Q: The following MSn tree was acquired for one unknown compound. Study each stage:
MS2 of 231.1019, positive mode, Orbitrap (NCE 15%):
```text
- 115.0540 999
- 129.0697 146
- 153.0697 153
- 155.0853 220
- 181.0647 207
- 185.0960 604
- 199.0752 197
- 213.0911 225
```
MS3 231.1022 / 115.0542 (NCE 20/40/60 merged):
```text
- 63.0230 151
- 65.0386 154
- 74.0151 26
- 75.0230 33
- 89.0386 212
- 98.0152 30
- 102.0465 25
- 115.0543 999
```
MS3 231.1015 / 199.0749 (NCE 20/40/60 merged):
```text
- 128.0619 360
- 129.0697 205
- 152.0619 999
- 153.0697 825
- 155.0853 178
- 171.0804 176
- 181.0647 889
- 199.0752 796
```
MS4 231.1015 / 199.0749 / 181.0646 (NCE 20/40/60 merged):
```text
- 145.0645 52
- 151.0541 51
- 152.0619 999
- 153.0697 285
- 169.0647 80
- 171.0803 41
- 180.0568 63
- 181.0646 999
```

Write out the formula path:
C14H15O3+, minus C5H8O3 gives C9H7+
C14H15O3+, minus CH4O gives C13H11O2+, minus H2O gives C13H9O+
{"adduct": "[M+H]+", "formula": "C14H14O3", "class": "Phenylpropanoids and polyketides / Kavalactones", "np_class": "Shikimates and Phenylpropanoids > Styrylpyrones > Kavalactones and derivatives", "smiles": "COC1=CC(=O)OC(C=Cc2ccccc2)C1", "name": "Kawain"}
